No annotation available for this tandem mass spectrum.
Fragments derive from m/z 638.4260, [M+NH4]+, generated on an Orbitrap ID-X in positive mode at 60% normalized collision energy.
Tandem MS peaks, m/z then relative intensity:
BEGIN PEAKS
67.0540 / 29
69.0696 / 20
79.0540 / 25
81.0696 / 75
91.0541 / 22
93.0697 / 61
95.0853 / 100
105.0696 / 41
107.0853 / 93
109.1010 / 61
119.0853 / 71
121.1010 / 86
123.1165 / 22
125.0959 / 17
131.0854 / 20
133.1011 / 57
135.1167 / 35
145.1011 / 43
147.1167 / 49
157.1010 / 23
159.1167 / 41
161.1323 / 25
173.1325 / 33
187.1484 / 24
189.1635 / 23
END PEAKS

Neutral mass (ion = [M+NH4]+): 638.4260 - 18.0338 = 620.3922 Da.
Formula: C35H56O9, -0.4 ppm, RDBE 8 (one of 134 candidates at 5 ppm).
Fragments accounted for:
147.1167 C11H15+, loss of C24H45NO9
133.1011 C10H13+, loss of C25H47NO9
121.1010 C9H13+, loss of C26H47NO9
119.0853 C9H11+, loss of C26H49NO9
109.1010 C8H13+, loss of C27H47NO9
107.0853 C8H11+, loss of C27H49NO9
95.0853 C7H11+, loss of C28H49NO9
93.0697 C7H9+, loss of C28H51NO9
81.0696 C6H9+, loss of C29H51NO9
Fragment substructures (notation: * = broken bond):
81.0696 *CCC(*)C(=C)C
Biosynthetic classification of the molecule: Terpenoids; Triterpenoids; Dammarane and Protostane triterpenoids
Which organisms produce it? Betula pendula
With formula C35H56O9, the structure that explains the spectrum is C=C(C)C(O)CCC(C)(O)C1(O)CCC2(C)C1C(OC(C)=O)CC1C3(C)CCC(OC(=O)CC(=O)O)C(C)(C)C3CCC12C.
